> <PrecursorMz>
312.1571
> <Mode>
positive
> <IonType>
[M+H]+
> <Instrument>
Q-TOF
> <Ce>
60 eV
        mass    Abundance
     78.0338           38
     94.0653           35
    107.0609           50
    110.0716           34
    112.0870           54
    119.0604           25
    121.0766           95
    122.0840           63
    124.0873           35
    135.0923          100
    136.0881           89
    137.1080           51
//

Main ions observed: 136.0881 C7H10N3+; 122.0840 C7H10N2+; 121.0766 C7H9N2+; 112.0870 C5H10N3+; 107.0609 C6H7N2+. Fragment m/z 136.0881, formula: C7H10N3+. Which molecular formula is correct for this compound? C15H17N7O. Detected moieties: tertiary amine; pyridine. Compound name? 3-[5-({3-ethyl-5H,6H,7H,8H-[1,2,4]triazolo[4,3-a]pyrazin-7-yl}methyl)-1,2,4-oxadiazol-3-yl]pyridine. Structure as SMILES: CCc1nnc2n1CCN(Cc1nc(-c3cccnc3)no1)C2.
